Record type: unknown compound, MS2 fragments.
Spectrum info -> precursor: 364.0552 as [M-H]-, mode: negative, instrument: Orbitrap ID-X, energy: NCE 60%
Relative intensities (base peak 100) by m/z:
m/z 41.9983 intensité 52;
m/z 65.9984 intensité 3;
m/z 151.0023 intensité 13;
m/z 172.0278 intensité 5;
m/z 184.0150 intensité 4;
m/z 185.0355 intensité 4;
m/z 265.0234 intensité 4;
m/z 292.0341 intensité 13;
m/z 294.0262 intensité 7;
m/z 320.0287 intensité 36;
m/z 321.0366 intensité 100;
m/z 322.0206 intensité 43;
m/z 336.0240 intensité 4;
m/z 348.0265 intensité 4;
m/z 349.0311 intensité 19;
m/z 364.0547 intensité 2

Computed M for [M-H]-: 364.0552 + 1.0073 = 365.0625
74 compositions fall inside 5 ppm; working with C19H12FN3O2S (-2.6 ppm; RDBE 15).
Taking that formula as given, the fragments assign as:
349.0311 C18H8FN3O2S-, loss of a methyl radical (CH3)
322.0206 C17H7FN2O2S-, loss of C2H4N
320.0287 C17H7FN3OS-, loss of C2H4O
151.0023 C8H4FS-, loss of C11H7N3O2
41.9983 CNO-, loss of C18H11FN2OS; cyanate
We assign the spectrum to Afizagabar, formula C19H12FN3O2S, SMILES CC1=NN=C(c2cc3c(F)cccc3s2)c2cc3oc(=O)[nH]c3cc2C1.
